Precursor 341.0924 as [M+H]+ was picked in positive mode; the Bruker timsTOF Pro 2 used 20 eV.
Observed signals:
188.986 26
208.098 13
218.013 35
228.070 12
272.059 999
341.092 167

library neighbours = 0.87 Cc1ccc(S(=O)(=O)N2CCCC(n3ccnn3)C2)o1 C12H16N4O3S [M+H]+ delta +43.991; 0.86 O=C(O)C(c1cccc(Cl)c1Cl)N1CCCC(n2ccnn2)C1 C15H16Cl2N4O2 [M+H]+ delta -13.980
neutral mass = 340.0841
candidate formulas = C14H18ClN4O2P (-1.4 ppm), C11H10F2N8O3 (+2.1 ppm), C13H16N4O5S (+2.9 ppm), C14H17FN4OS2 (+6.9 ppm), C13H13FN4O6 (+9.4 ppm); 99 CHNOPSFCl formulas within 10 ppm
formula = C13H16N4O5S
groups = carboxylic acid, sulfonamide, piperidine, furan
smiles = N1(S(=O)(=O)c2cc(C)c(C(=O)O)o2)CCCC(n2ccnn2)C1
name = 3-methyl-5-{[3-(1H-1,2,3-triazol-1-yl)piperidin-1-yl]sulfonyl}furan-2-carboxylic acid
